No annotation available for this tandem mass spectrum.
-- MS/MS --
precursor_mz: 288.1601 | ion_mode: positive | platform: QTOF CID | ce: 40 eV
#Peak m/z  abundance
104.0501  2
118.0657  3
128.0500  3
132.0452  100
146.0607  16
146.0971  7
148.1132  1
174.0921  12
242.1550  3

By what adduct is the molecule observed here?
[M+H]+
Composition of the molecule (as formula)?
C17H21NO3
Putative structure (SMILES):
O=C(CC1(C(=O)O)CCC1)N1CCCCc2ccccc21
